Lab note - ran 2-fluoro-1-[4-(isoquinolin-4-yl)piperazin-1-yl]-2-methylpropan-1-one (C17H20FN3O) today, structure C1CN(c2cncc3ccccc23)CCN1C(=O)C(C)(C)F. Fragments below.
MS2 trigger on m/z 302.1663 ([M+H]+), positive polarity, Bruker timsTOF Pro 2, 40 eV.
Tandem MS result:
{'171.092': 100 = C8H12FN2O+; '282.161': 53 = C17H20N3O+; '302.166': 52 = C17H21FN3O+; '212.119': 43; '157.077': 39 = C7H10FN2O+; '254.166': 33 = C16H20N3+; '214.134': 21 = C13H16N3+; '131.073': 19}
Collision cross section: 173.6
